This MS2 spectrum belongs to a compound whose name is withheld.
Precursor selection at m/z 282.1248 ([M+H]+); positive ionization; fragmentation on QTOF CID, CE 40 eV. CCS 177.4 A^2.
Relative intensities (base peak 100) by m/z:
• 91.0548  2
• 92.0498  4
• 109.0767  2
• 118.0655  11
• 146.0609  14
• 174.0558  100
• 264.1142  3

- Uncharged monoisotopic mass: 281.1164
- Give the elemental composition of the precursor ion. C16H16N3O2+
- Note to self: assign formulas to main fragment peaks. 174.0558 C10H8NO2+; 146.0609 C9H8NO+; 118.0655 C8H8N+
- Ion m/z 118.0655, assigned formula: C8H8N+
- Neutral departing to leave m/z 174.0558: C6H8N2
- Any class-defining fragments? 91.0548 = benzyl/tropylium
- What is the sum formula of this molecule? C16H15N3O2
- Equivalents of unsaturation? 11
- Does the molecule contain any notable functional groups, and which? amide; lactam; benzene ring; pyridine
- Enter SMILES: c1ccncc1CNC(=O)c1ccc2c(c1)CCC(=O)N2
